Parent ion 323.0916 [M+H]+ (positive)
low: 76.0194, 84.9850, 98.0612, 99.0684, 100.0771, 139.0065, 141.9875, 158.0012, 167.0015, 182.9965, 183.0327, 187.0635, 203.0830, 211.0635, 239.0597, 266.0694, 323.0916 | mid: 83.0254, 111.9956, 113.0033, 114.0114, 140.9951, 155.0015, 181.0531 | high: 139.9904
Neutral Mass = 322.0833
Candidate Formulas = C9H18ClF3N4OS (+0.4 ppm), C19H14O5 (+0.6 ppm), C14H15ClN4O3 (+3.3 ppm); 85 CHNOPSFCl formulas within 10 ppm
Formula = C14H15ClN4O3
Fragments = 155.0015 C6H4ClN2O+; 139.9904 C6H3ClNO+; 114.0114 C5H5ClN+; 111.9956 C5H3ClN+; 83.0254 C3H3N2O+
Groups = amide; pyridine; morpholine; aryl chloride
Smiles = n1ccc(C(=O)N2CCOC(C)C2c2nc(C)no2)c(Cl)c1
Instrument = Bruker timsTOF Pro 2
Collision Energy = 40 eV
Ccs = 171.7
